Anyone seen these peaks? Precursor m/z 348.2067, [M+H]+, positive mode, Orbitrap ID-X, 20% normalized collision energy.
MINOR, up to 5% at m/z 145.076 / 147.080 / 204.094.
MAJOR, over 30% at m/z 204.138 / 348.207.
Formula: C22H25N3O
Precursor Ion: C22H26N3O+
Groups: amide, benzene ring, imidazole
Smiles: O=C(CCCc1ccccc1)NCCCn1ccnc1-c1ccccc1
